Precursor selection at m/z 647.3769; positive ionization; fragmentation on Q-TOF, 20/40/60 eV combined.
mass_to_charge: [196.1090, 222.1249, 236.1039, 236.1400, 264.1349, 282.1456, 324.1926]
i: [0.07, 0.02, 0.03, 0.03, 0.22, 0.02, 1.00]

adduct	[2M+H]+
formula	C16H25N3O4
smiles	COC(=O)C1CCc2nnc(C3(OC(C)C)CCOC3)n2CC1
